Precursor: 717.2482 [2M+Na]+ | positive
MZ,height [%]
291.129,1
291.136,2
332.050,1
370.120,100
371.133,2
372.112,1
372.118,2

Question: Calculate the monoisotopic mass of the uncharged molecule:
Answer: 347.1304
Question: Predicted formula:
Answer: C17H21N3O3S
Question: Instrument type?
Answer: Bruker timsTOF Pro 2
Question: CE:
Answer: 20/40/60 eV combined
Question: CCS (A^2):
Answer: 251.7
